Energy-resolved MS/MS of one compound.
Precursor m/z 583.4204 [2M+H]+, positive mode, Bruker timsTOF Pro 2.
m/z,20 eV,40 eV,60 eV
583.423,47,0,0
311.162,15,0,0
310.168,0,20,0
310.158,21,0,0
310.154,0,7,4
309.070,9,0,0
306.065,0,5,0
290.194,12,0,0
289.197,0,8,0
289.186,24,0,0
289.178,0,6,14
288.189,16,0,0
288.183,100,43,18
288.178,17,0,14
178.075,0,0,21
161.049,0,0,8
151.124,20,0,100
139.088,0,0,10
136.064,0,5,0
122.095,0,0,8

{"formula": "C15H25N5O", "name": "5-tert-butyl-N-[(3,5-diethyl-1-methyl-1H-pyrazol-4-yl)methyl]-1,3,4-oxadiazol-2-amine", "smiles": "CCc1nn(C)c(CC)c1CNc1nnc(C(C)(C)C)o1"}
